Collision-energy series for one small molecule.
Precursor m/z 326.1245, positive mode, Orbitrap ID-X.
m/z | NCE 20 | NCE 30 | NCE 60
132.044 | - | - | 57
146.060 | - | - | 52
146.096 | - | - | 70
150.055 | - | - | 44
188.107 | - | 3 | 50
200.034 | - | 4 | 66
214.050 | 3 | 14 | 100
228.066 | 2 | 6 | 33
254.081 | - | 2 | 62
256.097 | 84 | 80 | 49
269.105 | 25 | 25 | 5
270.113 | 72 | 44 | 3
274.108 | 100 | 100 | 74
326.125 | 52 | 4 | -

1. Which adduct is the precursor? [M+H]+
2. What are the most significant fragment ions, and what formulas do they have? 256.097 C15H14NO3+, 254.081 C15H12NO3+, 228.066 C13H10NO3+, 214.050 C12H8NO3+, 188.107 C12H14NO+, 132.044 C8H6NO+
3. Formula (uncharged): C16H15N5O3
4. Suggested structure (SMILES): CC1n2c(=O)c(C(=O)c3nn[nH]n3)c(O)c3cccc(c32)C1(C)C
